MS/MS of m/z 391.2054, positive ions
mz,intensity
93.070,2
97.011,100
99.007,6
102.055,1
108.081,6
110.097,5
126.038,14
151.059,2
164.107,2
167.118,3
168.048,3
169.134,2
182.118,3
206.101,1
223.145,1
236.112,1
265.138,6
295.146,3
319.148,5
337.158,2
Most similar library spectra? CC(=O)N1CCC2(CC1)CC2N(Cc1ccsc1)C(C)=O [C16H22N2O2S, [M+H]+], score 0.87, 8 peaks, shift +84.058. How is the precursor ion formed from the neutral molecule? [M+H]+. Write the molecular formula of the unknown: C21H30N2O3S. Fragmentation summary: 265.138 C14H21N2OS+, 126.038 C6H8NS+, 110.097 C7H12N+, 108.081 C7H10N+, 97.011 C5H5S+. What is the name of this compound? N-{6-[3-(cyclopropylmethoxy)propanoyl]-6-azaspiro[2.5]octan-1-yl}-N-[(thiophen-3-yl)methyl]acetamide. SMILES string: CC(=O)N(Cc1ccsc1)C1CC12CCN(C(=O)CCOCC1CC1)CC2. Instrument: Bruker timsTOF Pro 2. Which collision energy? 40 eV. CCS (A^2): 196.9.
